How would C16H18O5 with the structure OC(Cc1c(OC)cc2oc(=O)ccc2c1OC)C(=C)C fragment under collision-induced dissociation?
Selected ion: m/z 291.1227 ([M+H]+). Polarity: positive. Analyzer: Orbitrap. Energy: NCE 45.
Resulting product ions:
strong (>30%): 191.0703 [C11H11O3+] 205.0496 [C11H9O4+] 219.0654 [C12H11O4+] 220.0732 [C12H12O4+]
medium (5-30%): 174.0677 [C11H10O2+] 189.0547 [C11H9O3+] 190.0626 [C11H10O3+] 291.1234 [C16H19O5+]
weak (<5%): 129.0698 131.0492 [C9H7O+] 145.0645 [C10H9O+] 146.0724 [C10H10O+] 147.0801 [C10H11O+] 161.0597 [C10H9O2+] 175.0388 [C10H7O3+] 175.0755 [C11H11O2+] 177.0546 [C10H9O3+] 206.0575 [C11H10O4+] 259.0971 [C15H15O4+]
